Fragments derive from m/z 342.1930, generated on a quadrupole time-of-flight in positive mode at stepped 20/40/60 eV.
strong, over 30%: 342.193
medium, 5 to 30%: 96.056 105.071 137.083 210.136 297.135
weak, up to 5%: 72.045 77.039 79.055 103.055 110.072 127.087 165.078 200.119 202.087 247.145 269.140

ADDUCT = [M+H]+
FORMULA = C18H23N5O2
SMILES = Cc1ccccc1CC(=O)N1Cc2nnc(C)n2CC1C(=O)N(C)C
NAME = N,N,3-trimethyl-7-[2-(2-methylphenyl)acetyl]-5H,6H,7H,8H-[1,2,4]triazolo[4,3-a]pyrazine-6-carboxamide
